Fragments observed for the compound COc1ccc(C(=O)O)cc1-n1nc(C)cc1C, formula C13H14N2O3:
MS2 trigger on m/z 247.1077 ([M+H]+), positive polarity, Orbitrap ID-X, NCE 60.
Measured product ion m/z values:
42.0337 100
83.0726 75
65.0383 71
68.0491 37
69.0332 27
82.0647 25
176.0705 25
121.0282 25 C7H5O2+
